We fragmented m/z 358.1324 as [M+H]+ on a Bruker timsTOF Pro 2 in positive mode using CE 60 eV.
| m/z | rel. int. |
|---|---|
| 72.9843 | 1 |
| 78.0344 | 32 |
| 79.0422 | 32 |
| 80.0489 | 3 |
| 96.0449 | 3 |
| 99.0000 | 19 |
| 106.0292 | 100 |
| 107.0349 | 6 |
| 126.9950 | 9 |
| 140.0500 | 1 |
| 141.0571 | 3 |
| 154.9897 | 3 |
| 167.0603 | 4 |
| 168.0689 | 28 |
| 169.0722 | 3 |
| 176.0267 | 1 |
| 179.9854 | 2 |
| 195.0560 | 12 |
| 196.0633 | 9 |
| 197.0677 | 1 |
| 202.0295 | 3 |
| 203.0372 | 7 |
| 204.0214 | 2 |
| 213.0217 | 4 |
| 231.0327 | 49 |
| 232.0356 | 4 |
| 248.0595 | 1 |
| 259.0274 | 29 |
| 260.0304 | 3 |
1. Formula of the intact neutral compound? C19H20ClN3O2
2. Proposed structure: O=C(Nc1ccc(Cl)c(C(=O)NC2CCCCC2)c1)c1ccncc1
